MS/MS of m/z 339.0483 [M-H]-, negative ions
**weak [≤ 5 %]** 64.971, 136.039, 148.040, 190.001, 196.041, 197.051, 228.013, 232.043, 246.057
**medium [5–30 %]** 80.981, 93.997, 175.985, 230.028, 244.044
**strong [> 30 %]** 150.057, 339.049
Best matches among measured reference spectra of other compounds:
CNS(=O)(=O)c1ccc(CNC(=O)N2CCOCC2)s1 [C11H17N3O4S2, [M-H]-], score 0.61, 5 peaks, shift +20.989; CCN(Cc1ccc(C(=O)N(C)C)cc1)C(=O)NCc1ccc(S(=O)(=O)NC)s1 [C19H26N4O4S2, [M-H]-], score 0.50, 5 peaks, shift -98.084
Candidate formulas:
C14H16N2O4S2 (+1.3 ppm), C7H16F3N4O4PS (-7.7 ppm), C12H15F3N2O2S2 (+8.4 ppm); 119 CHNOPSFCl formulas within 10 ppm
What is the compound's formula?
C14H16N2O4S2
Assign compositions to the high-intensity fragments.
244.044 C13H10NO2S-; 230.028 C12H8NO2S-; 175.985 C5H6NO2S2-; 150.057 C8H8NO2-; 93.997 CH4NO2S-
Elucidated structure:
CNS(=O)(=O)c1ccc(CNC(=O)c2cccc(OC)c2)s1
Instrument:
Bruker timsTOF Pro 2
Which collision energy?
20/40/60 eV combined
CCS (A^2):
180.9
